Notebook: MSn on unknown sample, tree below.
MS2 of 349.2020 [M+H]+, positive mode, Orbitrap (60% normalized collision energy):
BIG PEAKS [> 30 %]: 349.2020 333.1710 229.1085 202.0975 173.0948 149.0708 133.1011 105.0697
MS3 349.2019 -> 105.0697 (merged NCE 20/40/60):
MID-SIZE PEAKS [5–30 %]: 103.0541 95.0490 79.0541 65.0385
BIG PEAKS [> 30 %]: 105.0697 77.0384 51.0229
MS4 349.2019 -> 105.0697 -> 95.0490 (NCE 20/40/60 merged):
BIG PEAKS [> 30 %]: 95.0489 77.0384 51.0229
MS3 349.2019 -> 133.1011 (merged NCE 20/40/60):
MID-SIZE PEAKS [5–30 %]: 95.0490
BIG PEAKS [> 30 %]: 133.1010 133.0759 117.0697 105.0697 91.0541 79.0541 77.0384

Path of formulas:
C21H25N4O+ -(C13H16N4O)-> C8H9+
C21H25N4O+ -(C11H12N4O)-> C10H13+
{"formula": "C21H24N4O", "smiles": "Cc1cc(C)n(-c2ccc(C(=O)NCc3ccc(C(C)C)cc3)cn2)n1", "name": "6-(3,5-DIMETHYL-1H-PYRAZOL-1-YL)-N-{[4-(PROPAN-2-YL)PHENYL]METHYL}PYRIDINE-3-CARBOXAMIDE"}
